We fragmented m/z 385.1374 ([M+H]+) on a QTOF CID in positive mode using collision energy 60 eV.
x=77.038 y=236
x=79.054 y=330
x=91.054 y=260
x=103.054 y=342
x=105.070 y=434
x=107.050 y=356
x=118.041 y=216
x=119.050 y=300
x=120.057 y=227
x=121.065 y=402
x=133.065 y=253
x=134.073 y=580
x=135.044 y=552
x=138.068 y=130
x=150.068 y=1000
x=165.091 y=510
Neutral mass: 384.1297. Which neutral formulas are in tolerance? C18H19F3N2O4 (+1.1 ppm), C15H24Cl2F2N4O (+1.6 ppm), C23H22ClFO2 (+2.3 ppm), C17H25N2O4PS (+7.4 ppm), C16H27ClFO5P (+8.5 ppm); 132 CHNOPSFCl formulas within 10 ppm. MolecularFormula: C18H19F3N2O4. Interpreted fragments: 165.091 C10H13O2+, 150.068 C9H10O2+, 135.044 C8H7O2+, 134.073 C9H10O+, 121.065 C8H9O+, 105.070 C8H9+, 103.054 C8H7+, 79.054 C6H7+. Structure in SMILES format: COc1ccc(CCNC(=O)Nc2ccc(OC(F)(F)F)cc2)cc1OC. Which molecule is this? 3-[2-(3,4-dimethoxyphenyl)ethyl]-1-[4-(trifluoromethoxy)phenyl]urea.
